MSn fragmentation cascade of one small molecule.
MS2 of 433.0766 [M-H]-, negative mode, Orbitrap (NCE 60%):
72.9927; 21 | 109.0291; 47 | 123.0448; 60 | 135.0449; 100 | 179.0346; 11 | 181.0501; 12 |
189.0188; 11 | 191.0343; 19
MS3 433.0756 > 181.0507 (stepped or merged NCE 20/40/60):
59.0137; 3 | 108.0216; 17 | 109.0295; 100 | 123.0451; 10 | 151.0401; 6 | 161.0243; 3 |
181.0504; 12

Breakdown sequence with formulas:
C20H17O11- -(C11H8O7)-> C9H9O4-
Best-fit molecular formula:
C20H18O11
Compound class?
Phenylpropanoids and polyketides > Cinnamic acids and derivatives > Hydroxycinnamic acids and derivatives
State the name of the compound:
Fukinolic acid
Q: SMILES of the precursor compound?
c1c(C=CC(=O)OC(C(=O)O)C(O)(Cc2ccc(O)c(O)c2)C(=O)O)ccc(O)c1O
